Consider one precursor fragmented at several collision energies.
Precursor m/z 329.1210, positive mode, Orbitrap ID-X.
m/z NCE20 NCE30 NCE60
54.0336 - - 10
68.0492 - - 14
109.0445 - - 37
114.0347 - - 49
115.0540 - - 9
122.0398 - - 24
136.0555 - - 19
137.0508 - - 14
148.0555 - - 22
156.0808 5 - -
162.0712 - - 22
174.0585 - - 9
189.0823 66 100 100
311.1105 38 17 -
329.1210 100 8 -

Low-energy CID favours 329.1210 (C17H15F2N4O+), whereas high-energy CID favours 189.0823 (C11H10FN2+).
ADDUCT	[M+H]+
FRAGMENTS	311.1105 C17H13F2N4+, 189.0823 C11H10FN2+, 137.0508 C7H6FN2+, 109.0445 C7H6F+, 54.0336 C3H4N+
FORMULA	C17H14F2N4O
SMILES	O=C(NCCc1ccn(-c2ccc(F)cc2)n1)c1ccc(F)cn1
